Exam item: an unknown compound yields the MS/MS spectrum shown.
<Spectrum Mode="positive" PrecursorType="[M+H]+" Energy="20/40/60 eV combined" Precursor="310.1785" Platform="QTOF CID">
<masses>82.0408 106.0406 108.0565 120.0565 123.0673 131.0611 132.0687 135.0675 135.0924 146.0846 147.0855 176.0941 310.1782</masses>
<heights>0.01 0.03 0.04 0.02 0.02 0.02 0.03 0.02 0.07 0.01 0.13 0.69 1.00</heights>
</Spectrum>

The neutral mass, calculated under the [M+H]+ assumption, is 310.1785 - 1.0073 = 309.1712 Da.
How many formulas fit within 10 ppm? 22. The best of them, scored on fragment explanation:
C13H20FN7O -0.4 ppm, 88%
C15H24ClN5 -2.6 ppm, 88%
C16H19N7 +3.3 ppm, 88%
C13H23N7S -7.6 ppm, 88%
Tie-break: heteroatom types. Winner C16H19N7 (+3.3 ppm, RDBE 11); runner-up C15H24ClN5 needs more element kinds.
Assigned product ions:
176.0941 C8H10N5+, loss of C8H10N2
135.0924 C8H11N2+, loss of C8H9N5
132.0687 C8H8N2+, loss of C8H12N5
Record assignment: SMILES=Cc1cc(C)nc(C2CN(c3cc(C)nc4nc(C)nn34)C2)n1; formula=C16H19N7
